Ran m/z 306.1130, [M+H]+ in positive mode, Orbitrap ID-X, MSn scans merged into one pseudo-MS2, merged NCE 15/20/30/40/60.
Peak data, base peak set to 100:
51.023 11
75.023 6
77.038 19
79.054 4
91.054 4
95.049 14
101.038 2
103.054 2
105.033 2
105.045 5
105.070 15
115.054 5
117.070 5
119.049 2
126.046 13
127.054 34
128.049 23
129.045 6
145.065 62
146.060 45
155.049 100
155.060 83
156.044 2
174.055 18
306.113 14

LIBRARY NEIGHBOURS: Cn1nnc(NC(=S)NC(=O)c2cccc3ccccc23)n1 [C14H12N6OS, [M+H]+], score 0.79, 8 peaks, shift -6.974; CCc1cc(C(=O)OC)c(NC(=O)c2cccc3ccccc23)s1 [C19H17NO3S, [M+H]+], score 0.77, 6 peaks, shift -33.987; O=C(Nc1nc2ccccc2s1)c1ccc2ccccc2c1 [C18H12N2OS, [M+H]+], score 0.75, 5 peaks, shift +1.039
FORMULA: C19H15NO3
FRAGMENTS: 155.049 C11H7O+, 145.065 C10H9O+, 127.054 C10H7+, 126.046 C10H6+, 95.049 C6H7O+, 79.054 C6H7+, 77.038 C6H5+, 75.023 C6H3+
DIAGNOSTIC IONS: 105.033 = benzoyl, 77.038 = phenyl
SMILES: c1cccc2c(C(=O)Oc3ccc(NC(C)=O)cc3)cccc12
